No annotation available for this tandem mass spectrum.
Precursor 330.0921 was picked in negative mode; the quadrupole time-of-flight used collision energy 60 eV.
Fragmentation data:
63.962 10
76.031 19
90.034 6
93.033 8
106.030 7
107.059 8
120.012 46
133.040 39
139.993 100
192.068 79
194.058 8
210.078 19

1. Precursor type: [M-H]-
2. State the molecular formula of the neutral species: C16H17N3O3S
3. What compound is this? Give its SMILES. Cc1cccnc1NC(=O)c1ccc(S(=O)(=O)NC2CC2)cc1
